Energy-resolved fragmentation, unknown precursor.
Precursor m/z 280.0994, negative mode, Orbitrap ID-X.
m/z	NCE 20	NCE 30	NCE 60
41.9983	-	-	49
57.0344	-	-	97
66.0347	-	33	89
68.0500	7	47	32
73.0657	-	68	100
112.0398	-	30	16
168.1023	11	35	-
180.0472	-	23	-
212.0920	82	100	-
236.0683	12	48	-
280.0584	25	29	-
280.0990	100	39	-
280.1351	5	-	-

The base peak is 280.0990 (C11H16F2NO5-) when the collision energy is low and 73.0657 (C4H9O-) when it is high.
Adduct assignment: [M-H]-
Which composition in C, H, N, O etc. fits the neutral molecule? C11H17F2NO5
Which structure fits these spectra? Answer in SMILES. CC(C)(C)OC(=O)N1CC(OC(F)F)CC1C(=O)O
